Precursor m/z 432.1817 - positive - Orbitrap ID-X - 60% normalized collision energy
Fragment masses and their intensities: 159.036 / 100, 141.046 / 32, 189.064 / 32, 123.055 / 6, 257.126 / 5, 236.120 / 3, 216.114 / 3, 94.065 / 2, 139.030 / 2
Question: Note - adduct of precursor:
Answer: [M+H]+
Question: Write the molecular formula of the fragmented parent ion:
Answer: C19H23F5N5O+
Question: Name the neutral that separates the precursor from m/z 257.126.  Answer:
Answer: C6H7F2N3O
Question: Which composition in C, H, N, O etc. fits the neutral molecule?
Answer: C19H22F5N5O
Question: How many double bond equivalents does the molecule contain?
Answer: 9
Question: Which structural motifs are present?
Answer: amide, pyridine, piperidine, pyrazole, trifluoromethyl
Question: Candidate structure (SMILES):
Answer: CN(CC1CCN(C(=O)c2cn(C)nc2C(F)F)CC1)c1cc(C(F)(F)F)ccn1
